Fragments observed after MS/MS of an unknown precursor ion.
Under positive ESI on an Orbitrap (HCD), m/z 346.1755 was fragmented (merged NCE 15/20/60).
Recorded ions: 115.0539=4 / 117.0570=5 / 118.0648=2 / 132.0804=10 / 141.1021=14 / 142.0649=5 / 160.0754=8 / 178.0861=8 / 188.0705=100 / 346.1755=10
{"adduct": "[M+H]+", "fragments": "188.0705 C11H10NO2+, 178.0861 C10H12NO2+, 160.0754 C10H10NO+, 141.1021 C7H13N2O+, 132.0804 C9H10N+", "formula": "C18H23N3O4", "smiles": "CC(=O)NCC1CN(C(=O)c2ccc3c(c2)CCC(=O)N3C)CCO1"}
